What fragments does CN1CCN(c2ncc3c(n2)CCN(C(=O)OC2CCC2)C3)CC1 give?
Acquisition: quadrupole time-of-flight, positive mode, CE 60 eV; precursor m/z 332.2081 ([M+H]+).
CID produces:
over 30%	148.0875 [C8H10N3+]
5 to 30%	121.0765 [C7H9N2+] 150.1029 [C8H12N3+] 174.1028 [C10H12N3+] 177.1143 [C9H13N4+]
up to 5%	80.0503 [C5H6N+] 107.0624 134.0718 [C7H8N3+] 160.0876 [C9H10N3+] 175.1009 203.0933 [C10H11N4O+]
CCS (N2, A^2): 194.0
